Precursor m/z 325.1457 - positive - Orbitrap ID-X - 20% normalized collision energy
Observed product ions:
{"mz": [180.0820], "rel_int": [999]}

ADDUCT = [M+H]+
FORMULA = C18H17FN4O
RDBE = 12
SMILES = Cc1cccc(C(=O)NCCn2cc(-c3ccccc3)nn2)c1F
